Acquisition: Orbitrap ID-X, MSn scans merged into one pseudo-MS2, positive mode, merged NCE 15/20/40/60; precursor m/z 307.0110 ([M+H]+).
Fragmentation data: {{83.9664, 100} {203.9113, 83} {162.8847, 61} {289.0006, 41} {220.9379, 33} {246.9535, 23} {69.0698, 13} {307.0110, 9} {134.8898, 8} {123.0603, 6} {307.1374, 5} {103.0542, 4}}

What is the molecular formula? C10H15BrN2O2S
Major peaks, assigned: 289.0006 C10H14BrN2OS+; 220.9379 C5H6BrN2OS+; 203.9113 C5H3BrNOS+
Candidate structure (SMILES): Cc1nsc(Br)c1C(=O)NC(C)CC(C)O
